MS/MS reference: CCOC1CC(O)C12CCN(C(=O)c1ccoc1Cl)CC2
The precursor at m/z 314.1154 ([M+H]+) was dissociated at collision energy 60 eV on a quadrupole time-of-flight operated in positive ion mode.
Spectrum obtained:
72.9838: 27 = C3H2Cl+, 77.0385: 3 = C6H5+, 86.9631: 36, 100.9793: 8 = C4H2ClO+, 128.9742: 100 = C5H2ClO2+
Ion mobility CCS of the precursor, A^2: 170.1
